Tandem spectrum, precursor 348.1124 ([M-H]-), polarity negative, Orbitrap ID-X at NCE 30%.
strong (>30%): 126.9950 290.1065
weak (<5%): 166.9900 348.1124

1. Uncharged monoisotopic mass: 349.1193
2. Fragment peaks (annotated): 290.1065 C15H17ClN3O-, 126.9950 C6H4ClO-
3. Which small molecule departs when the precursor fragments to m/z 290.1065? C2H2O2
4. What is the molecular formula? C17H20ClN3O3
5. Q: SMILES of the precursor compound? O=C(COc1ccc(Cl)cc1)Nc1cnn(CC2CCOCC2)c1
